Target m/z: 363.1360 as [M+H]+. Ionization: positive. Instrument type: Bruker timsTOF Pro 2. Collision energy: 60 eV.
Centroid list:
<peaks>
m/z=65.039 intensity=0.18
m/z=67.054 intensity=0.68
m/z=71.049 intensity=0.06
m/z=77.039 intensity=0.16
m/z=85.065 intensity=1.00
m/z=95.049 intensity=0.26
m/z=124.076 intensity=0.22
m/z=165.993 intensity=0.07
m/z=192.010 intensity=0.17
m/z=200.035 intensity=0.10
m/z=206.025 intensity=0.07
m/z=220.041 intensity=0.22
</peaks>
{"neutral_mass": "362.1276", "fragments": "220.041 C9H9F3NS+; 124.076 C7H10NO+; 95.049 C6H7O+; 85.065 C5H9O+; 67.054 C5H7+", "formula": "C16H21F3N2O2S", "rdbe": "6", "groups": "amide, methoxy, piperidine, thiazole, trifluoromethyl", "smiles": "COCCC1(C(=O)N2CCC(c3nc(C(F)(F)F)cs3)CC2)CC1"}
